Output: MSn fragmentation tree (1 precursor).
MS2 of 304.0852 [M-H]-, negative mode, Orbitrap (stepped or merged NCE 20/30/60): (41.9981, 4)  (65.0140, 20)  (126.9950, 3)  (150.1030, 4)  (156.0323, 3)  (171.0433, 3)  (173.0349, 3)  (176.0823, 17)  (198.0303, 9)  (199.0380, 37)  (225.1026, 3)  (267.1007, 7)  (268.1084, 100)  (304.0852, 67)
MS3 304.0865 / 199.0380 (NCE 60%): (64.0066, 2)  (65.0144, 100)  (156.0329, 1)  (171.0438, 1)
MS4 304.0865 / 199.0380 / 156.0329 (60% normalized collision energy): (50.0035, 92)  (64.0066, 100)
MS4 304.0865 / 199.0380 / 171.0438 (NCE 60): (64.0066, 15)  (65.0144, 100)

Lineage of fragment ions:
C15H15ClN3O2-, minus C5H10Cl gives C10H5N3O2-, minus CHNO gives C9H4N2O-
C15H15ClN3O2-, minus C5H10Cl gives C10H5N3O2-, minus CO gives C9H5N3O-
FORMULA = C15H16ClN3O2
SMILES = O=C(Nc1cc(C2CCCC2)[nH]n1)c1cc(O)ccc1Cl
